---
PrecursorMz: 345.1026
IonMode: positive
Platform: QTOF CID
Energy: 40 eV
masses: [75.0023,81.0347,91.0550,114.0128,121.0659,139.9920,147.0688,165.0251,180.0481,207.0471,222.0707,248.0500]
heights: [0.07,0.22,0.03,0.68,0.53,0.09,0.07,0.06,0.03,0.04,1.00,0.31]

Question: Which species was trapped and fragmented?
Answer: [M+H]+
Question: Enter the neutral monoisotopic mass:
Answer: 344.0943
Question: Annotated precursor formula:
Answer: C16H17N4O3S+
Question: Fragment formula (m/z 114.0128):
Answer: C3H4N3S+
Question: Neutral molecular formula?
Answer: C16H16N4O3S
Question: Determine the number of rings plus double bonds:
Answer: 11
Question: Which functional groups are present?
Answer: methoxy; urea; benzene ring; furan
Question: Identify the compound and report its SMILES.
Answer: COc1cccc(Cc2nnc(NC(=O)NCc3ccco3)s2)c1
